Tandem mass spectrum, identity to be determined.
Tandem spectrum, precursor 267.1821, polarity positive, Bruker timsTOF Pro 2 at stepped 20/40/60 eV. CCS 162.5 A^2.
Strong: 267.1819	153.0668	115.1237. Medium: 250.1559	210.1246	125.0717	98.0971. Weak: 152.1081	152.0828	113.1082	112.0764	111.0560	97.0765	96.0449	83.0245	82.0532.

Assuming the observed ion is [M+H]+, M is 267.1821 - 1.0073 = 266.1748 Da.
Formula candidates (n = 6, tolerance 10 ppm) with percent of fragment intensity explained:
C13H22N4O2 +2.1 ppm, 100%
C10H23FN4O3 -2.2 ppm, 23%
C11H27N2O3P -4.2 ppm, 23%
C12H27ClN2O2 -4.8 ppm, 19%
C8H23ClN8 +5.3 ppm, 34%
Flag: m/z 125.0717 has no C8H23ClN8-derived formula; C13H22N4O2 gives C6H9N2O+.
Given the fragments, C13H22N4O2 is the most plausible formula (+2.1 ppm; RDBE 5).
Product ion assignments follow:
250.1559 C13H20N3O2+, loss of ammonia (H3N)
210.1246 C10H16N3O2+, loss of C3H7N
153.0668 C7H9N2O2+, loss of C6H14N2
152.1081 C9H14NO+, loss of C4H9N3O
125.0717 C6H9N2O+, loss of C7H14N2O
115.1237 C6H15N2+, loss of C7H8N2O2
98.0971 C6H12N+, loss of C7H11N3O2
Annotation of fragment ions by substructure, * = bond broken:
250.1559 *C(C)CN(CC(*)C)C(=O)CCCc1nc(C)no1
153.0668 *C(=O)CCCc1nc(C)no1
125.0717 *CCCc1nc(C)no1
115.1237 *N1CC(C)NC(C)C1
The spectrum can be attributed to 1-(3,5-dimethylpiperazin-1-yl)-4-(3-methyl-1,2,4-oxadiazol-5-yl)butan-1-one, C13H22N4O2, O=C(CCCc1nc(C)no1)N1CC(C)NC(C)C1.
